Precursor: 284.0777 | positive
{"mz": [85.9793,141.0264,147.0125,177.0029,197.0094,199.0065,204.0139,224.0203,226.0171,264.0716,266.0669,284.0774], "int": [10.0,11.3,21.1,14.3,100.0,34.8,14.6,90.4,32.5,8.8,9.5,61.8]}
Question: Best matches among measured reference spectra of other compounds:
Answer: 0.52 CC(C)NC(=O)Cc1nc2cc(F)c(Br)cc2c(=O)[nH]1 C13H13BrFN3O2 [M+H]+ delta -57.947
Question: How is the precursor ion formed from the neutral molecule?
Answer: [M+H]+
Question: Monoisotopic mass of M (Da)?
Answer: 283.0699
Question: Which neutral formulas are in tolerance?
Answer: C9H14FNO8 (+0.3 ppm), C10H13ClF3N3O (+1.8 ppm), C12H14ClN3O3 (-6.9 ppm), C11H16F3NS2 (+9.9 ppm); 32 CHNOPSFCl formulas within 10 ppm
Question: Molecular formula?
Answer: C10H13ClF3N3O
Question: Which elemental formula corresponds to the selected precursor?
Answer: C10H14ClF3N3O+
Question: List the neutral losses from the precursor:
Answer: FH (hydrogen fluoride) to 264.0716
Question: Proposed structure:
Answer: CCCNC(=O)Cn1nc(C(F)(F)F)c(Cl)c1C
Question: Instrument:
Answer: Bruker timsTOF Pro 2
Question: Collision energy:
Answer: 20/40/60 eV combined
Question: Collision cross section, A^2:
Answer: 158.3
